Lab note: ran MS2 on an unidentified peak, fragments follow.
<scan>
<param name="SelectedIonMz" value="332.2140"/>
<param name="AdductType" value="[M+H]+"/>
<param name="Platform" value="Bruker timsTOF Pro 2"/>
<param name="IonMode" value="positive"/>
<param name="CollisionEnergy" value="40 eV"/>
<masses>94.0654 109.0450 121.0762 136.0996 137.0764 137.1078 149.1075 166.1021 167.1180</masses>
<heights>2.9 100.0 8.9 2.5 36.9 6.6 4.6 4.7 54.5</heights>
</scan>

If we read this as [M+H]+, the neutral should be 332.2140 - 1.0073 = 331.2067 Da.
formula_candidates=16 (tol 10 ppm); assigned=C19H26FN3O; error=+2.2 ppm; rdbe=8
Fragment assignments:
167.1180 C9H15N2O+, loss of C10H12FN
166.1021 C10H13FN+, loss of C9H14N2O
149.1075 C9H13N2+, loss of C10H14FNO
137.1078 C8H13N2+, loss of C11H14FNO
137.0764 C9H10F+, loss of C10H17N3O
121.0762 C7H9N2+, loss of C12H18FNO
109.0450 C7H6F+, loss of C12H21N3O; fluorobenzyl
Result: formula C19H26FN3O, SMILES Fc1ccc(CC(C)NCC2CCOC2c2ccnn2CC)cc1
